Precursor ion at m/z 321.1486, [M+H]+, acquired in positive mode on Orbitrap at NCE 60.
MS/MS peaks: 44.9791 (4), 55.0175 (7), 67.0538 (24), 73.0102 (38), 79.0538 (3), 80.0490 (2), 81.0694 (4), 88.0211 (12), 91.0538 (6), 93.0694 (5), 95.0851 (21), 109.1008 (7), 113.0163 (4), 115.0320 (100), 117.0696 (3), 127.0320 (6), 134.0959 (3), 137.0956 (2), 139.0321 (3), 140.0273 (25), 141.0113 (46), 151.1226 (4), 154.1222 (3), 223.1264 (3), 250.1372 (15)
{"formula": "C14H20N6OS", "smiles": "Cc1cnc(NC(=O)CC2(Cn3cnnn3)CCCCC2)s1"}
